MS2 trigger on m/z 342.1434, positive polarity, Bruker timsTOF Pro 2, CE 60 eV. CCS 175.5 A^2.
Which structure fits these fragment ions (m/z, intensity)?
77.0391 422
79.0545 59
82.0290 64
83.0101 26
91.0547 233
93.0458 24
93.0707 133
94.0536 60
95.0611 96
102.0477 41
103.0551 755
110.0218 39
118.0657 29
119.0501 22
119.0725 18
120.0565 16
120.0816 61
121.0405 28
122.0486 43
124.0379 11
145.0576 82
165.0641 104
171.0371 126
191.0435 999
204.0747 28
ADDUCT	[M+H]+
FRAGMENTS	191.0435 C7H6F3N2O+; 165.0641 C6H8F3N2+; 145.0576 C6H7F2N2+; 91.0547 C7H7+; 77.0391 C6H5+
FORMULA	C16H18F3N3O2
GROUPS	amide, alcohol, benzene ring, pyrazole, trifluoromethyl
SMILES	c1ccccc1C(CO)N(C)C(=O)c1cn(CC(F)(F)F)nc1C
